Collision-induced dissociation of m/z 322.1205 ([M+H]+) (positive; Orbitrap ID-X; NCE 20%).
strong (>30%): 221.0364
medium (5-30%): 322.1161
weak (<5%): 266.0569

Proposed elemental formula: C17H20ClNO3. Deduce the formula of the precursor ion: C17H21ClNO3+. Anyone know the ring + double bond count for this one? 8. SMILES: COc1ccc(-c2ccc(CNCC3CCCO3)o2)cc1Cl.
